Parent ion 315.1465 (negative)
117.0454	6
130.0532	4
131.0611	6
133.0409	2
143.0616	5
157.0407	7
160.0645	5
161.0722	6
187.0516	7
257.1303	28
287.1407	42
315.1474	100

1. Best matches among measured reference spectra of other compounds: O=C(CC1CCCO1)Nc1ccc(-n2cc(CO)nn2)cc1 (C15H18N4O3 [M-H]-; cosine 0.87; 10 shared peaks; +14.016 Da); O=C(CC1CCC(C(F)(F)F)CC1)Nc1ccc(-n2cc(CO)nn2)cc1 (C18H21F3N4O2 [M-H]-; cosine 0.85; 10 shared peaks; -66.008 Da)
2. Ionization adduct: [M-H]-
3. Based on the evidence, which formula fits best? C16H20N4O3
4. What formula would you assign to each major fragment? 157.0407 C9H5N2O-; 143.0616 C9H7N2-
5. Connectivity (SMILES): O=C(CC1CCCCO1)Nc1ccc(-n2cc(CO)nn2)cc1
6. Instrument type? Bruker timsTOF Pro 2
7. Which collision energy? 20/40/60 eV combined
8. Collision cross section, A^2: 186.6
